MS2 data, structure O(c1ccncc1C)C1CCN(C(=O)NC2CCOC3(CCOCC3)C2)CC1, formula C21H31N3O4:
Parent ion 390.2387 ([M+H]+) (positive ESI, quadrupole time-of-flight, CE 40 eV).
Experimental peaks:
strong (>30%): 110.0609 [C6H8NO+] 84.0815 [C5H10N+]
medium (5-30%): 127.0875 [C6H11N2O+]
weak (<5%): 281.1871 [C15H25N2O3+]
CCS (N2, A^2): 207.0
